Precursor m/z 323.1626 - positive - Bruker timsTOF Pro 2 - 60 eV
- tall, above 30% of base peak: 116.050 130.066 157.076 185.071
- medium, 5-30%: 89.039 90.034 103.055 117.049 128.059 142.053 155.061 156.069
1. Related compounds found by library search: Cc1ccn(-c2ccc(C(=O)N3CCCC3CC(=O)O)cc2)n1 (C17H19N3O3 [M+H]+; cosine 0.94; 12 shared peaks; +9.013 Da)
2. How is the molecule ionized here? [M+H]+
3. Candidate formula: C17H18N6O
4. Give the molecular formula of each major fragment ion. 157.076 C10H9N2+; 130.066 C9H8N+; 116.050 C8H6N+
5. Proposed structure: Cc1ccnn1-c1ccc(C(=O)N2CCn3c(C)nnc3C2)cc1
6. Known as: 5-methyl-1-(4-{3-methyl-5H,6H,7H,8H-[1,2,4]triazolo[4,3-a]pyrazine-7-carbonyl}phenyl)-1H-pyrazole
